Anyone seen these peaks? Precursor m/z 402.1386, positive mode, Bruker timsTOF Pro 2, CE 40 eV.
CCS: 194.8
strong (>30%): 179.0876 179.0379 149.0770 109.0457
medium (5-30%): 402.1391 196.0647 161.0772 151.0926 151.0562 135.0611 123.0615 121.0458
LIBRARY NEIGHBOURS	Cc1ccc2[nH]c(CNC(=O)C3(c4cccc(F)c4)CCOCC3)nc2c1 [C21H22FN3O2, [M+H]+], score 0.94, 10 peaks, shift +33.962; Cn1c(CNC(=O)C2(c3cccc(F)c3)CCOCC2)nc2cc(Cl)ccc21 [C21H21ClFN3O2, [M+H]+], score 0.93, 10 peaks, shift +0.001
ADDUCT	[M+H]+
FORMULA	C21H21ClFN3O2
RDBE	12
SMILES	Cn1c(CNC(=O)C2(c3ccc(F)cc3)CCOCC2)nc2cc(Cl)ccc21
